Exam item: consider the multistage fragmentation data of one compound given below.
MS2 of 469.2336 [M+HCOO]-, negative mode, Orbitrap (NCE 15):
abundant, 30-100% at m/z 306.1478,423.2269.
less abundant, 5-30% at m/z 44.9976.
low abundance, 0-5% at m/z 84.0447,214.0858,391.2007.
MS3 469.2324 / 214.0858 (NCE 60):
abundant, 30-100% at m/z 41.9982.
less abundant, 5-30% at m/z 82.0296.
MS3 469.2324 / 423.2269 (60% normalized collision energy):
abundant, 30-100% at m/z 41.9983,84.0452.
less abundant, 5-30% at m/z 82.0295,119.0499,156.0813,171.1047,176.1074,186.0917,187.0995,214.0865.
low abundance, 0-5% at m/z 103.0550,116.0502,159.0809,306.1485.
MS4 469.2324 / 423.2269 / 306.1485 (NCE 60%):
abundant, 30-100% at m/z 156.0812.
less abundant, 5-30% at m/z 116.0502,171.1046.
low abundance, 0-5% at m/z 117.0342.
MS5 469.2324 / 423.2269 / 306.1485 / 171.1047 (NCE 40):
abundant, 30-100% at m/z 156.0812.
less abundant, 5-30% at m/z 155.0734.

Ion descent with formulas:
C26H33N2O6-, minus C13H21NO4 gives C13H12NO2-
C26H33N2O6-, minus CH2O2 gives C25H31N2O4-, minus C5H11NO2 gives C20H20NO2-, minus C8H7O2 gives C12H13N-
1. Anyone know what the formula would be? C25H32N2O4
2. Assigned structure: c1cc(C(C)(C)C)ccc1C(=O)NC(Cc1ccccc1)C(=O)NCCCC(=O)OC
